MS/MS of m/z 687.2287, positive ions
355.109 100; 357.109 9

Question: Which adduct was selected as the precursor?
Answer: [2M+Na]+
Question: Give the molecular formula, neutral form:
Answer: C17H20N2O3S
Question: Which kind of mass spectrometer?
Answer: Bruker timsTOF Pro 2
Question: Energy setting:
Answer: 20 eV
Question: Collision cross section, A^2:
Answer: 270.9
